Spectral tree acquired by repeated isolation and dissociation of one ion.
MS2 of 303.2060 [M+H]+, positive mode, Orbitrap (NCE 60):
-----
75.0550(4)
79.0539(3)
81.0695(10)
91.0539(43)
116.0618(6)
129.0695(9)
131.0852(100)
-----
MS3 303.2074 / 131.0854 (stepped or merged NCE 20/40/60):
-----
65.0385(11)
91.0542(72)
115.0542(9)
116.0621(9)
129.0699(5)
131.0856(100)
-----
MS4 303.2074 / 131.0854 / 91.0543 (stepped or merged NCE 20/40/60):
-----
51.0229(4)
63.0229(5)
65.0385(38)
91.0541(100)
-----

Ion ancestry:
C18H27N2O2+, minus C8H16N2O2 gives C10H11+, minus C3H4 gives C7H7+
Formula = C18H26N2O2
Smiles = CN(C(=O)NC1CCC(O)CC1)C1CCc2ccccc2C1
